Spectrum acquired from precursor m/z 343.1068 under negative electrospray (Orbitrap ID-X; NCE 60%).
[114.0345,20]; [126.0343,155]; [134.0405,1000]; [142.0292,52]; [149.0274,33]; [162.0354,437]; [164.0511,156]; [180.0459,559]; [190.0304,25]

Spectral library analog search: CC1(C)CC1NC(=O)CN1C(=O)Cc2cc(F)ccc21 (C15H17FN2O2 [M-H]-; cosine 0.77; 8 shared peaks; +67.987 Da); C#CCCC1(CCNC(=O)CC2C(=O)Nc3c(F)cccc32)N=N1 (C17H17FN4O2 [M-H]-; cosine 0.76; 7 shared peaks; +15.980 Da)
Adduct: [M-H]-
Possible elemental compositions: C14H21FN4OS2 (0.0 ppm), C16H16F4N2O2 (-2.1 ppm), C8H19Cl2FN10 (-4.2 ppm); 42 CHNOPSFCl formulas within 5 ppm
Suggest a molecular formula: C16H16F4N2O2
Assigned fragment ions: 142.0292 C9H4NO-; 134.0405 C8H5FN-; 126.0343 C9H4N-
In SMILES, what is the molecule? O=C1Nc2ccc(F)cc2C1CC(=O)N1CCCC(C(F)(F)F)C1
